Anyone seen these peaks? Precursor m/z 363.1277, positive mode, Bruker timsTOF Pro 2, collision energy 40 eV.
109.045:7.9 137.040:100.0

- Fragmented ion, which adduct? [M+H]+
- MONOISOTOPIC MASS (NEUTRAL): 362.1197
- Which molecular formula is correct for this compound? C19H20ClFN2O2
- Which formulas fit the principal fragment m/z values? 137.040 C8H6FO+; 109.045 C7H6F+
- Proposed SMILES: Cc1cc(C(=O)Nc2ccc(CN3CCOCC3)c(Cl)c2)ccc1F
